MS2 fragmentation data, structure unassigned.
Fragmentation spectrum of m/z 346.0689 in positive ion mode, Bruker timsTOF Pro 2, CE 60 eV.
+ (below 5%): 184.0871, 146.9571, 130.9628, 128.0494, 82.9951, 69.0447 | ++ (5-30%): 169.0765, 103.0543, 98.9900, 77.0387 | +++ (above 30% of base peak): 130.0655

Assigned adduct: [M+H]+. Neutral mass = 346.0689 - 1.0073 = 345.0616 Da.
Candidate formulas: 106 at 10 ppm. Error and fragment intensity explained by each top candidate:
C13H16FN3O3S2 -0.3 ppm, 100%
C14H20NO3PS2 -1.7 ppm, 99%
C16H15N3O2S2 +3.1 ppm, 100%
Tied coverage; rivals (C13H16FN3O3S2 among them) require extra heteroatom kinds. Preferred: C16H15N3O2S2, +3.1 ppm, RDBE 11.
Interpreting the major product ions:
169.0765 C11H9N2+, loss of C5H7NO2S2
146.9571 C4H3O2S2+, loss of C12H13N3
130.9628 C4H3OS2+, loss of C12H13N3O
130.0655 C9H8N+, loss of C7H8N2O2S2
103.0543 C8H7+, loss of C8H9N3O2S2
82.9951 C4H3S+, loss of C12H13N3O2S
77.0387 C6H5+, loss of C10H11N3O2S2; phenyl
The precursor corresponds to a C16H15N3O2S2 species with structure O=S(=O)(c1cccs1)N1CC(n2ccnc2)Cc2ccccc21.
